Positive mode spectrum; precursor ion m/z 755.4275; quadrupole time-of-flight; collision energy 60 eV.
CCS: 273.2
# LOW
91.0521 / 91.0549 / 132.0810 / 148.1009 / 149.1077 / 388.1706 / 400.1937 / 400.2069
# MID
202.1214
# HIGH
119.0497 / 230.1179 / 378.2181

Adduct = [2M+H]+
Formula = C23H27N3O2
Precursor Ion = C46H55N6O4+
Fragments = 378.2181 C23H28N3O2+, 230.1179 C14H16NO2+, 119.0497 C8H7O+
Smiles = Cc1ccc(C(=O)N2CCCC(C(=O)N3CCCC3c3ccncc3)C2)cc1
